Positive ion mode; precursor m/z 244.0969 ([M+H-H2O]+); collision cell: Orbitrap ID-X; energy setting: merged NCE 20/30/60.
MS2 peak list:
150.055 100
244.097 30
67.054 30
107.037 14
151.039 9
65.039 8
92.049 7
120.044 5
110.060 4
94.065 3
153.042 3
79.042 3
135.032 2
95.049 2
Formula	C14H15NO4
Name	4-(cyclopent-3-ene-1-amido)-2-methoxybenzoic acid
Smiles	COc1cc(NC(=O)C2CC=CC2)ccc1C(=O)O
